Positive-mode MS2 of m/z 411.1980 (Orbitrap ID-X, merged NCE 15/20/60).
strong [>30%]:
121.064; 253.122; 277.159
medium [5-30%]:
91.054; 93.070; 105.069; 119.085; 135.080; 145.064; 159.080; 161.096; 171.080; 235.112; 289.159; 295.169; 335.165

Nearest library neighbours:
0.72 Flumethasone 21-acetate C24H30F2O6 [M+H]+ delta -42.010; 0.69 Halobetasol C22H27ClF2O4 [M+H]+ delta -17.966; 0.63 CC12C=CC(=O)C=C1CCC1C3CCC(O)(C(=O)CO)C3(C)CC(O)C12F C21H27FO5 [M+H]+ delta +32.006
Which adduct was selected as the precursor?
[M+H]+
What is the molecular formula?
C22H28F2O5
So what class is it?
Hydroxysteroids
Moieties:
ketone, alcohol, steroid-type tetracycle
Proposed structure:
CC1CC2C3CC(F)C4=CC(=O)C=CC4(C)C3(F)C(O)CC2(C)C1(O)C(=O)CO
